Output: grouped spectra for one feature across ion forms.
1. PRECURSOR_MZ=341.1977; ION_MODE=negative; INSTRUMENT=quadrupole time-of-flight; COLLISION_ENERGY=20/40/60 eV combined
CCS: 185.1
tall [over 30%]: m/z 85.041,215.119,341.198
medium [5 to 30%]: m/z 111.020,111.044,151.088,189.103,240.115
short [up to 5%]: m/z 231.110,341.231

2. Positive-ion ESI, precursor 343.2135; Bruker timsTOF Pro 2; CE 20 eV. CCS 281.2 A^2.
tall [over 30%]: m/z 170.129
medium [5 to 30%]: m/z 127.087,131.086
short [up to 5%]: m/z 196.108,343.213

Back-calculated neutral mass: 342.2050 from 341.1977 as [M-H]-, 342.2062 from 343.2135 as [M+H]+.
{"formula": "C19H26N4O2", "fragments": "from the [M-H]- precursor, 215.119 C13H15N2O-; 189.103 C11H13N2O-; 151.088 C8H11N2O-; 85.041 C3H5N2O-", "smiles": "CC(NC(=O)NC1CC(c2ccccc2)C1)c1nc(C(C)(C)C)no1"}
